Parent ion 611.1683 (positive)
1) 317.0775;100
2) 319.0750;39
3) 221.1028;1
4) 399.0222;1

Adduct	[2M+Na]+
Formula	C13H15ClN4O2
Instrument	Bruker timsTOF Pro 2
Collision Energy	stepped 20/40/60 eV
Ccs	235.2
